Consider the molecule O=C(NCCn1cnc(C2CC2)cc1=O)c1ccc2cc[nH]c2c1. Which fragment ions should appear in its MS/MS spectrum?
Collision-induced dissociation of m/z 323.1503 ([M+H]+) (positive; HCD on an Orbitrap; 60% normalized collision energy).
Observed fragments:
- large: 144.0441 [C9H6NO+] 187.0866 [C11H11N2O+]
- medium: 134.0597 [C8H8NO+]
- small: 116.0492 [C8H6N+]
